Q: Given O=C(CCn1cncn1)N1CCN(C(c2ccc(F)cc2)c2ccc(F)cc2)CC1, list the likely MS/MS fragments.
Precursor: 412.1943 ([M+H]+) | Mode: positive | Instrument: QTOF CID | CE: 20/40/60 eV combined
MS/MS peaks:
**TALL** 183.061 203.067
**MEDIUM** 201.052
Collision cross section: 195.4
